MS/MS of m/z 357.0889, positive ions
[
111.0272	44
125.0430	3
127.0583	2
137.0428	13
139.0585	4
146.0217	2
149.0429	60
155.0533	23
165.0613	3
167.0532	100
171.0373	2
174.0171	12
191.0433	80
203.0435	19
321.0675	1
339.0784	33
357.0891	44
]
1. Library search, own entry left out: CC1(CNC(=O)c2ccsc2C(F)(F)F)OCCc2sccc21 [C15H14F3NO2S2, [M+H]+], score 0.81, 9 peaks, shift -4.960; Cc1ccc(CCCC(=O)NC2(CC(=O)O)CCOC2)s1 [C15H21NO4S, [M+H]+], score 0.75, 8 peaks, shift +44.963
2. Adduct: [M+H]+
3. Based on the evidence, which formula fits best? C16H15F3N2O2S
4. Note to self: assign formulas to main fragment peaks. 339.0784 C16H14F3N2OS+; 203.0435 C8H6F3N2O+; 191.0433 C7H6F3N2O+
5. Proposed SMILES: CC1(CNC(=O)c2ncccc2C(F)(F)F)OCCc2sccc21
6. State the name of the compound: N-({4-methyl-4H,6H,7H-thieno[3,2-c]pyran-4-yl}methyl)-3-(trifluoromethyl)pyridine-2-carboxamide
7. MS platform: Bruker timsTOF Pro 2
8. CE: 20 eV
9. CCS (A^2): 169.8
